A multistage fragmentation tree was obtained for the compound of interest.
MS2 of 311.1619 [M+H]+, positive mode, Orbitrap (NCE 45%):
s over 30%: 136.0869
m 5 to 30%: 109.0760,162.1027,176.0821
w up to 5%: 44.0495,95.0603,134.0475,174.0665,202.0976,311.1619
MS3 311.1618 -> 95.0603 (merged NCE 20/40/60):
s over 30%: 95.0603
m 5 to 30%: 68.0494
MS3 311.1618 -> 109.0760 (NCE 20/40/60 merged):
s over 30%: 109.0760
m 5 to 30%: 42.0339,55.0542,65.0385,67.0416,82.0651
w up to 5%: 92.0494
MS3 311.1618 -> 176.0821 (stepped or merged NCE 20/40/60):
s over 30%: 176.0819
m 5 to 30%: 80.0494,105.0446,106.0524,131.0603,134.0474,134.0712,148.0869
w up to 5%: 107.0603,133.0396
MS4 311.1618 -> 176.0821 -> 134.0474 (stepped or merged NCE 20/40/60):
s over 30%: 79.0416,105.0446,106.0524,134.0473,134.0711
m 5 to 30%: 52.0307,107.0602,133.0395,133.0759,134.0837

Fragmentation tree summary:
C16H19N6O+ -(C11H12N4O)-> C5H7N2+
C16H19N6O+ -(C7H9N3)-> C9H10N3O+ -(C2H4N)-> C7H6N2O+
- Which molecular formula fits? C16H18N6O
- Molecular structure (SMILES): N1(c2ncncc2C)CCN(c2cccc3[nH]c(=O)[nH]c23)CC1
